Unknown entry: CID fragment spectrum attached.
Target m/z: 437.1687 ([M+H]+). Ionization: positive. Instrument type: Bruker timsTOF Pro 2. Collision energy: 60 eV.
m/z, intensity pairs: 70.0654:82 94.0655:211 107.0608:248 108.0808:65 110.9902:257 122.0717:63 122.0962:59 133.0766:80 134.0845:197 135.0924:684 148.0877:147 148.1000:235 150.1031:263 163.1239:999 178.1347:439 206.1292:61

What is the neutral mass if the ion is [M+H]+? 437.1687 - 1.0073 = 436.1614 Da.
formula_candidates=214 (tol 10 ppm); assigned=C20H28N4O3S2; error=+2.6 ppm; rdbe=9
Explained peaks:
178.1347 C10H16N3+, loss of C10H13NO3S2
163.1239 C10H15N2+, loss of C10H14N2O3S2
150.1031 C8H12N3+, loss of C12H17NO3S2
148.1000 C9H12N2+, loss of C11H17N2O3S2
135.0924 C8H11N2+, loss of C12H18N2O3S2
134.0845 C8H10N2+, loss of C12H19N2O3S2
110.9902 C5H3OS+, loss of C15H26N4O2S
107.0608 C6H7N2+, loss of C14H22N2O3S2
94.0655 C6H8N+, loss of C14H21N3O3S2
Parts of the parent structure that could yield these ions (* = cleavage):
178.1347 *NCc1ccc(N(CC)CC)nc1
163.1239 *Cc1ccc(N(CC)CC)nc1
148.1000 *c1ccc(N(CC)CC)nc1
110.9902 *C(=O)c1sccc1*
The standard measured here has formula C20H28N4O3S2 and structure CCN(CC)c1ccc(CNC(=O)c2sccc2S(=O)(=O)N2CCCCC2)cn1.
